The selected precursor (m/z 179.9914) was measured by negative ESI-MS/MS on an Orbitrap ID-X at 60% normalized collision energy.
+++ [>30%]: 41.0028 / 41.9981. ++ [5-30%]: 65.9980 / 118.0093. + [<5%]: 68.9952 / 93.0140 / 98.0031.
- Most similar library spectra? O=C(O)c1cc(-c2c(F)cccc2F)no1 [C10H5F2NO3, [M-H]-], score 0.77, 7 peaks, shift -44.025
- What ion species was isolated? [M-H]-
- Formula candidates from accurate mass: C5H2F3NO3 (0.0 ppm)
- MolecularFormula: C5H2F3NO3
- Suggested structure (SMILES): O=C(O)c1cc(C(F)(F)F)no1
